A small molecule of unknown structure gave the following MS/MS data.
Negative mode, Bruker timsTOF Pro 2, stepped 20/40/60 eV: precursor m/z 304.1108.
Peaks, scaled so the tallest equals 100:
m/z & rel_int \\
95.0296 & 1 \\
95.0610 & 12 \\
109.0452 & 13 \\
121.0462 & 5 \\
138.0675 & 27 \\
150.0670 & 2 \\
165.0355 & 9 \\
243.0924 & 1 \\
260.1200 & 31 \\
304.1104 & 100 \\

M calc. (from [M-H]-): 304.1108 + 1.0073 = 305.1181 Da
Formula: C15H16FN3O3, +1.7 ppm, RDBE 9 (one of 41 candidates at 10 ppm).
Sub-formulas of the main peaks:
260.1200 C14H15FN3O-, loss of carbon dioxide (CO2)
165.0355 C9H6FO2-, loss of C6H9N3O
138.0675 C6H8N3O-, loss of C9H7FO2
121.0462 C8H6F-, loss of C7H9N3O3
109.0452 C7H6F-, loss of C8H9N3O3
95.0610 C5H7N2-, loss of C10H8FNO3
Substructure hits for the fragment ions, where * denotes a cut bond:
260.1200 *C(Cc1ccc(F)cc1)NC(=O)c1cnn(CC)c1
165.0355 *C(Cc1ccc(F)cc1)C(=O)O
138.0675 *NC(=O)c1cnn(CC)c1
121.0462 *C(*)Cc1ccc(F)cc1
The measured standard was 2-[(1-ethyl-1H-pyrazol-4-yl)formamido]-3-(4-fluorophenyl)propanoic acid (C15H16FN3O3), SMILES CCn1cc(C(=O)NC(Cc2ccc(F)cc2)C(=O)O)cn1.
